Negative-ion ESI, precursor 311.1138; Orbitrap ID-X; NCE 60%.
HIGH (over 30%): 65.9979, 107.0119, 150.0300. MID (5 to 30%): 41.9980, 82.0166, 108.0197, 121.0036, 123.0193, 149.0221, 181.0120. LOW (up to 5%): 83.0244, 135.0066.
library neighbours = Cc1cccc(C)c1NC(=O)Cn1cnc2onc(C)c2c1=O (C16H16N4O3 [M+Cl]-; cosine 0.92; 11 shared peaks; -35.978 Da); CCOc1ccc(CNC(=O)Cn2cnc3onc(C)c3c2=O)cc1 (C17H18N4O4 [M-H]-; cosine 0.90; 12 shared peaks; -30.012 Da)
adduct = [M-H]-
neutral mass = 312.1222
candidate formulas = C15H20O7 (+0.6 ppm), C13H22F2O4S (+1.2 ppm), C16H16N4O3 (-3.7 ppm); 23 CHNOPSFCl formulas within 5 ppm
formula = C16H16N4O3
fragments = 150.0300 C6H4N3O2-, 121.0036 C5HN2O2-, 107.0119 C4HN3O-
rdbe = 11
smiles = CCc1ccc(NC(=O)Cn2cnc3onc(C)c3c2=O)cc1
name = N-(4-ETHYLPHENYL)-2-{3-METHYL-4-OXO-4H,5H-[1,2]OXAZOLO[5,4-D]PYRIMIDIN-5-YL}ACETAMIDE
